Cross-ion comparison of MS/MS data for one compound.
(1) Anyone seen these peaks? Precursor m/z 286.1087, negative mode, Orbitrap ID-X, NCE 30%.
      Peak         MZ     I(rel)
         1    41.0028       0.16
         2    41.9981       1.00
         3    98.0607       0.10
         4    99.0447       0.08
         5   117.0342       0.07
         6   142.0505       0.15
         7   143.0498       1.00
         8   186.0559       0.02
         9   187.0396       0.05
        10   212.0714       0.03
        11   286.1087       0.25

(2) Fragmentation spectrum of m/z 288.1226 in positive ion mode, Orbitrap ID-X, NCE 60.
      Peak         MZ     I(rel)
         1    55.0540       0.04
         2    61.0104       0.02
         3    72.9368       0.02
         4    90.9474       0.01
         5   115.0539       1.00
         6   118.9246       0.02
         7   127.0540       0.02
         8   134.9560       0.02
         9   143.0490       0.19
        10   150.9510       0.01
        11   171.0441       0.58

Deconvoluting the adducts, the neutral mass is 287.1160 from 286.1087 as [M-H]-, 287.1153 from 288.1226 as [M+H]+.
Question: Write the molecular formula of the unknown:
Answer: C16H17NO4
Question: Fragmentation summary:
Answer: from the [M+H]+ precursor, 171.0441 C11H7O2+, 143.0490 C10H7O+, 115.0539 C9H7+, 55.0540 C4H7+
Question: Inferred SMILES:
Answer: O=C(O)CCCCNC(=O)c1occc1-c1ccccc1
